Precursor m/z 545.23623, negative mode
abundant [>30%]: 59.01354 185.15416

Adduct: [M+Cl]-
Formula: C23H42O12
Fragments: 185.15416 C11H21O2-; 59.01354 C2H3O2-
Class: Lipids and lipid-like molecules > Saccharolipids
Smiles: CC(C)CCCCCCCC(=O)OCC1OC(OC2OC(CO)C(O)C(O)C2O)C(O)C(O)C1O
Instrument: Orbitrap ID-X
Collision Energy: NCE 60
